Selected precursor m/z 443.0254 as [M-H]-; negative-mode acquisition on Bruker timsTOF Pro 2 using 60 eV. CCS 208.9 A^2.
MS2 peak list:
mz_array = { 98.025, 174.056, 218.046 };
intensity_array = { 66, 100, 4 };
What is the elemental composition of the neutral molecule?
C20H17BrN2O5
Peak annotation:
218.046 C11H8NO4-; 174.056 C10H8NO2-; 98.025 C4H4NO2-
What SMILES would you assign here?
Cc1cc(Br)ccc1NC(=O)COC(=O)c1ccc(N2C(=O)CCC2=O)cc1
